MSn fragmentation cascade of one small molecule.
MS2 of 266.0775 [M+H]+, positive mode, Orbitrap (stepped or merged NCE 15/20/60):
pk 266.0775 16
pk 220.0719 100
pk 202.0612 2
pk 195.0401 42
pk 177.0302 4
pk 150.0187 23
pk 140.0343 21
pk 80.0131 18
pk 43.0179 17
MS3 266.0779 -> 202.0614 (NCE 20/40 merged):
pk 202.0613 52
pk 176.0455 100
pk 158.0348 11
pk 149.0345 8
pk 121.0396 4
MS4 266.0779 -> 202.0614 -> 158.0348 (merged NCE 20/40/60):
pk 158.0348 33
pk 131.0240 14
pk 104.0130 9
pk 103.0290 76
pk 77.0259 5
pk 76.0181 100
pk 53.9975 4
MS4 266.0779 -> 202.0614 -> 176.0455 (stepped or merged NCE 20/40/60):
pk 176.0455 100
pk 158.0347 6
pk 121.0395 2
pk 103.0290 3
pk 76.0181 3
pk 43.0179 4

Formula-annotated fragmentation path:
C11H12N3O5+ -(CH4O3)-> C10H8N3O2+ -(C2H4O)-> C8H4N3O+
C11H12N3O5+ -(CH4O3)-> C10H8N3O2+ -(C2H2)-> C8H6N3O2+
Q: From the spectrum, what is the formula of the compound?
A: C11H11N3O5
Q: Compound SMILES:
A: Cc1oc2nc[nH]c(=O)c2c1C(=O)NC(C)C(=O)O
